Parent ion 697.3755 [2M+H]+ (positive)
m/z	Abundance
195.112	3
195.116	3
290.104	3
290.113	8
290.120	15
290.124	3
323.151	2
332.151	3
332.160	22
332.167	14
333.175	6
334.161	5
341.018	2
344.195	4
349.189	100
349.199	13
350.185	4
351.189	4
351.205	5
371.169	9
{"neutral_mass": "348.1831", "formula": "C14H28N4O4S", "smiles": "CC(C)N(CCCNC(=O)C1CCCN(C(N)=O)C1)S(C)(=O)=O", "instrument": "Bruker timsTOF Pro 2", "collision_energy": "40 eV", "ccs": "251.0"}
